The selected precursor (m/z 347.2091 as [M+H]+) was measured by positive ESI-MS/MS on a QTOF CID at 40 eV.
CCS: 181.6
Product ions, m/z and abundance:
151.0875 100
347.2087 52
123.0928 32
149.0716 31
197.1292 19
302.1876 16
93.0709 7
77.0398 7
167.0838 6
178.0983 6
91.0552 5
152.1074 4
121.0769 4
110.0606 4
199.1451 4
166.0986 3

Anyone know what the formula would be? C18H26N4O3. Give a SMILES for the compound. C1(C2CCC(C(N)=O)O2)CCN(C(=O)c2cc(C)nnc2CC)CC1. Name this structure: (2R,5S)-5-[1-(3-ethyl-6-methylpyridazine-4-carbonyl)piperidin-4-yl]oxolane-2-carboxamide.
